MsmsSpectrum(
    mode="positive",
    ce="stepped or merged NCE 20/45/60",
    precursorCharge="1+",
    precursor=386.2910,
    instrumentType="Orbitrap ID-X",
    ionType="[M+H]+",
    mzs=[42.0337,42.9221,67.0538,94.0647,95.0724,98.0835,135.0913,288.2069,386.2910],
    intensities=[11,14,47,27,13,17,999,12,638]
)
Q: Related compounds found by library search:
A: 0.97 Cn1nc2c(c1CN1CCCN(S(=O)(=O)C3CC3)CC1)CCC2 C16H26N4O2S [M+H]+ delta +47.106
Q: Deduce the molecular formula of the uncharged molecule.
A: C22H35N5O
Q: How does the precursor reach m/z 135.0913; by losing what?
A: C14H25N3O
Q: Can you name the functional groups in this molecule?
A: tertiary amine; piperidine; piperazine; pyrazole; alkyne
Q: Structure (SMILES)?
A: c12c(nn(C)c1CN1CCC(OCC#CCN3CCN(C)CC3)CC1)CCC2
